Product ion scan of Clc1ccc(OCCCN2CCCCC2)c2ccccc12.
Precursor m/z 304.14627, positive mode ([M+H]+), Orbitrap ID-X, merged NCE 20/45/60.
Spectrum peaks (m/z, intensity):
high (> 30 %)	98.09606,304.14633
mid (5–30 %)	84.08041,126.12731,91.05387
low (≤ 5 %)	70.06482,184.08805,191.02570,86.09602,219.05775
